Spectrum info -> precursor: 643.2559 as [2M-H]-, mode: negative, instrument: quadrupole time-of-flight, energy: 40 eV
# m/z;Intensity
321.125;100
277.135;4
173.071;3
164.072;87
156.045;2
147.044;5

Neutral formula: C19H18N2O3. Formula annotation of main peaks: 321.125 C19H17N2O3-, 164.072 C9H10NO2-, 147.044 C9H7O2-. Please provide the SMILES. c1(CC(=O)NC(Cc2ccccc2)C(=O)O)c[nH]c2ccccc12. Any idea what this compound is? indole-3-acetyl-phenylalanine.
